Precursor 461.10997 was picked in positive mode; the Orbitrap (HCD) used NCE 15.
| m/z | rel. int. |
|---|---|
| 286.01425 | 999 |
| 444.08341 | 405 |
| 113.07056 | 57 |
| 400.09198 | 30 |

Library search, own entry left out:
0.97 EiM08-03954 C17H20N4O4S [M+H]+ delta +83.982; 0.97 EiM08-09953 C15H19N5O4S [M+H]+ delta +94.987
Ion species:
[M+H]+
What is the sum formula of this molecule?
C18H19F3N4O5S
Interpreted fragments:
444.08341 C18H17F3N3O5S+; 286.01425 C12H7F3NO2S+; 113.07056 C5H9N2O+
Identify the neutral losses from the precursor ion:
H3N (ammonia) to 444.08341
What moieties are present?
carboxylic acid, amide, urea, benzene ring, thiazole, trifluoromethyl
Structure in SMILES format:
Cc1nc(-c2ccc(OC(F)(F)F)cc2)sc1C(=O)NC(CCCNC(N)=O)C(=O)O
